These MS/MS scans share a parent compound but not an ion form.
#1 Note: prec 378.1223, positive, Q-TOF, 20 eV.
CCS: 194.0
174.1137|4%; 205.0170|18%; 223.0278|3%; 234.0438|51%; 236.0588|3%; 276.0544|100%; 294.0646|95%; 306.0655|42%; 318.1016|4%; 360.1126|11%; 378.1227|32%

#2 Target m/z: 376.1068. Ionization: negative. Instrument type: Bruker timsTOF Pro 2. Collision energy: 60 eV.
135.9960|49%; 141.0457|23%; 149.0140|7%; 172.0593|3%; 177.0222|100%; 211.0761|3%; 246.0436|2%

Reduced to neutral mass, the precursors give 377.1150 from 378.1223 as [M+H]+, 377.1141 from 376.1068 as [M-H]-.
Formula	C18H20ClN3O4
Fragments	from the [M+H]+ precursor, 306.0655 C14H13ClN3O3+, 294.0646 C13H13ClN3O3+, 276.0544 C13H11ClN3O2+, 234.0438 C11H9ClN3O+, 205.0170 C10H6ClN2O+
Smiles	O=C(O)CCN(C(=O)c1cc(-c2ccc(Cl)cc2)n[nH]1)C1CCOCC1
